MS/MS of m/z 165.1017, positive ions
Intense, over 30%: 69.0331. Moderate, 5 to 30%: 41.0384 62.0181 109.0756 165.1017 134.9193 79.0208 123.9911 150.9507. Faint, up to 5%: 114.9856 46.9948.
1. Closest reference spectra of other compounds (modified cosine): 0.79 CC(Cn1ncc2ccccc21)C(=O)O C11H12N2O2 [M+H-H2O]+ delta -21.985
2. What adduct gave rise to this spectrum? [M+H-H2O]+
3. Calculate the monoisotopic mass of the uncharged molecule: 182.1055
4. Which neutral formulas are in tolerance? C4H15ClN6 (+1.7 ppm), C9H14N2O2 (-3.0 ppm)
5. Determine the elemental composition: C9H14N2O2
6. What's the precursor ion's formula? C9H13N2O+
7. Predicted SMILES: Cc1cc(C)n(CC(C)C(=O)O)n1
8. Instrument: Orbitrap ID-X
9. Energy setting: NCE 30
